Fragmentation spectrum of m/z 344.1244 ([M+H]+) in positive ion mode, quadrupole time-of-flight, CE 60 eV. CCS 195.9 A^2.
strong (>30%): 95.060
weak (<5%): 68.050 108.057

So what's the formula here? C17H17N3O5
What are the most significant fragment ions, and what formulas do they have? 95.060 C5H7N2+
Detected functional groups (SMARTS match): ester; methoxy; benzene ring; pyrazole
Deduced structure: COc1ccc(OC)c(-c2cc(C(=O)OCc3cnn(C)c3)no2)c1
